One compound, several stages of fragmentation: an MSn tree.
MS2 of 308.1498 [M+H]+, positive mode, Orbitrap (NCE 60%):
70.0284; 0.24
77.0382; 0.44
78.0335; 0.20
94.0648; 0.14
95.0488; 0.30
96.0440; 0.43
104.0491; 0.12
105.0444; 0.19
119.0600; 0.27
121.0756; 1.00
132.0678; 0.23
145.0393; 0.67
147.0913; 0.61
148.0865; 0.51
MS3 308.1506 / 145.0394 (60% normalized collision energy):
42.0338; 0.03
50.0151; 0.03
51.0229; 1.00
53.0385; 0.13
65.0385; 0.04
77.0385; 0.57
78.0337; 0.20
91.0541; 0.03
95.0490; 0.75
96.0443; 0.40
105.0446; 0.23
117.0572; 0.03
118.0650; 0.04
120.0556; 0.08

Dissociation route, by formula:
C17H18N5O+, minus C9H13N3 gives C8H5N2O+
Q: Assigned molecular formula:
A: C17H17N5O
Q: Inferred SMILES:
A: C1CN(c2ccccn2)CCN1c1nc(-c2ccccc2)no1
Q: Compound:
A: 1-(3-PHENYL-1,2,4-OXADIAZOL-5-YL)-4-(PYRIDIN-2-YL)PIPERAZINE
